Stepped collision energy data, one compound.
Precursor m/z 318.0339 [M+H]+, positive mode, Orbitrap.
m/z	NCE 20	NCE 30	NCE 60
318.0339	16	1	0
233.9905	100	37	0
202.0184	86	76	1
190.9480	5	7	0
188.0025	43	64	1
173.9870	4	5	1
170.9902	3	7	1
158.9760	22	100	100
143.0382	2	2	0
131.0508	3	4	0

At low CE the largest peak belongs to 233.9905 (C9H10Cl2NS+); by high CE, 158.9760 (C7H5Cl2+) is largest.
fragments: 233.9905 C9H10Cl2NS+, 202.0184 C9H10Cl2N+, 158.9760 C7H5Cl2+
formula: C11H13Cl2N5S
name: N-(2,6-dichlorobenzyl)-2-[(1-methyl-1H-tetrazol-5-yl)sulfanyl]ethanamine
smiles: Cn1nnnc1SCCNCc1c(Cl)cccc1Cl
